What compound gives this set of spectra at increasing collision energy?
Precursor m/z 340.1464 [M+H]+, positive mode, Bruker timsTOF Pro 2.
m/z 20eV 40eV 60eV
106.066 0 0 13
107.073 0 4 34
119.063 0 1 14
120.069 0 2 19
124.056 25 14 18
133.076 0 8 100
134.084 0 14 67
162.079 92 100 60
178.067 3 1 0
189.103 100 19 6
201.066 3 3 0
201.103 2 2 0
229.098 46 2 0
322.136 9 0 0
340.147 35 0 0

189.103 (C11H13N2O+) dominates at low energy and 133.076 (C8H9N2+) at high energy.
Q: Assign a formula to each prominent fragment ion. 229.098 C13H13N2O2+; 189.103 C11H13N2O+; 134.084 C8H10N2+; 133.076 C8H9N2+; 124.056 C7H7FN+; 107.073 C7H9N+
Formula: C19H18FN3O2
Suggested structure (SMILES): O=C1CCc2cc(NC3CCN(c4ccccc4F)C3=O)ccc2N1
